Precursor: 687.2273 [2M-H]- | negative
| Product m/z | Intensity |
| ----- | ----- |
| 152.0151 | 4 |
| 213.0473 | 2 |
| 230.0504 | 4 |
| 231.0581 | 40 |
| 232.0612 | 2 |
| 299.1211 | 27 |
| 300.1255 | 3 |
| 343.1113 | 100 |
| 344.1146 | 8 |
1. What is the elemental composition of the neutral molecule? C18H17FN2O4
2. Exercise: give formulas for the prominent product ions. 152.0151 C7H3FNO2-
3. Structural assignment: O=C(O)c1cncc(C(=O)Nc2ccc(F)cc2OC2CCCC2)c1
4. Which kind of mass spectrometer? Bruker timsTOF Pro 2
5. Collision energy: stepped 20/40/60 eV
6. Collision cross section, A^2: 252.7
